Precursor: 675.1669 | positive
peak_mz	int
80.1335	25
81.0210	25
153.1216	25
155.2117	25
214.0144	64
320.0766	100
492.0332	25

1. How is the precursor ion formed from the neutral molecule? [2M+H]+
2. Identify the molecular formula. C13H17F2NO5S
3. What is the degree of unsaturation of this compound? 5
4. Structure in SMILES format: Cc1oc(C)c(S(=O)(=O)NCC2CCCC2(F)F)c1C(=O)O
5. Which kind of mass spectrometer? Bruker timsTOF Pro 2
6. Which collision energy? 60 eV
7. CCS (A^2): 226.3
